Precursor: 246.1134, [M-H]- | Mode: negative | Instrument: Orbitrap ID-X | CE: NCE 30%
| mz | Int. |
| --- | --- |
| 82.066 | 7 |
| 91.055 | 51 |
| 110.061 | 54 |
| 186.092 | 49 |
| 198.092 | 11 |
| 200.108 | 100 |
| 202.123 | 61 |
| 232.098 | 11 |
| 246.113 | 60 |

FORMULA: C14H17NO3
SMILES: Cc1ccccc1C(=O)N1CCCCC1C(=O)O
NAME: 1-(2-METHYLBENZOYL)PIPERIDINE-2-CARBOXYLIC ACID
